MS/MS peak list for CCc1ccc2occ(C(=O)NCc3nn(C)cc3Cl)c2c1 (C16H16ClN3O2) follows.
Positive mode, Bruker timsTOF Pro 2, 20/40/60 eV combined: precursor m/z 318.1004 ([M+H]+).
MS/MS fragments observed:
BIG PEAKS (> 30 %)	129.0220 [C5H6ClN2+]; 173.0605 [C11H9O2+]
MID-SIZE PEAKS (5–30 %)	91.0548 [C7H7+]; 115.0546 [C9H7+]; 130.0418; 301.0744 [C16H14ClN2O2+]
SMALL PEAKS (≤ 5 %)	102.0467 [C8H6+]; 117.0703 [C9H9+]; 158.0369; 318.1013 [C16H17ClN3O2+]
